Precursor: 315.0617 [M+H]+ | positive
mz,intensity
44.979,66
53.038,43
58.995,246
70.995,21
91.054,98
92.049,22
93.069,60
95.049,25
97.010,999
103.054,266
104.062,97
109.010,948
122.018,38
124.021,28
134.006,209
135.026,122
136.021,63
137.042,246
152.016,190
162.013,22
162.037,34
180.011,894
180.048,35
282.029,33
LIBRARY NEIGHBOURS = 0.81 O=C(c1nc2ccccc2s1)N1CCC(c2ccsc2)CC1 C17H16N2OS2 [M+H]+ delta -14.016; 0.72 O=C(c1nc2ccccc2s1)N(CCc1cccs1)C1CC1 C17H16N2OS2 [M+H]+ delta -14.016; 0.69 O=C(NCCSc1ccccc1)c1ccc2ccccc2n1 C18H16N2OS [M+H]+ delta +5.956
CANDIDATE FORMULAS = C16H14N2OS2 (-1.1 ppm), C10H13F3N2O4S (-1.2 ppm), C14H15ClO6 (-4.1 ppm); 43 CHNOPSFCl formulas within 5 ppm
FORMULA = C16H14N2OS2
GROUPS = amide; benzene ring; thiophene; thiazole
SMILES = O=C(NCC1(c2ccsc2)CC1)c1nc2ccccc2s1
INSTRUMENT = Orbitrap ID-X
COLLISION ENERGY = NCE 60%
